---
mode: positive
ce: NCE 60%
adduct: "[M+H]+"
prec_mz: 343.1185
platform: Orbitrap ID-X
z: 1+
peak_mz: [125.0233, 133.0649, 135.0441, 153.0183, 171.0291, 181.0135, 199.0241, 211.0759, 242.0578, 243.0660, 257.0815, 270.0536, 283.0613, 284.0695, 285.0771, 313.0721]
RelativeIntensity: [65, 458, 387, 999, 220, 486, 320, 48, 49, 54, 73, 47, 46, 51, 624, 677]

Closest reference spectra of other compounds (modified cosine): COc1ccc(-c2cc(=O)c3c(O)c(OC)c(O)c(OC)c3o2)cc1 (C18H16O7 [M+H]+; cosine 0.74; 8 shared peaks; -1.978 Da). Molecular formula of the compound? C19H18O6. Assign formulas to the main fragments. 313.0721 C17H13O6+, 285.0771 C16H13O5+, 284.0695 C16H12O5+, 283.0613 C16H11O5+, 153.0183 C7H5O4+. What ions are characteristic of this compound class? 153.0183 = flavonoid A-ring RDA ion (1,3A+). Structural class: Flavonoids / O-methylated flavonoids. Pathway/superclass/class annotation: Shikimates and Phenylpropanoids; Flavonoids; Flavones. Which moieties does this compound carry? methoxy; benzene ring. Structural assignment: COc1ccc(-c2cc(=O)c3c(OC)cc(OC)c(OC)c3o2)cc1. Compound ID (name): 6-Demethoxytangeretin. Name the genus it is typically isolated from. Citrus.
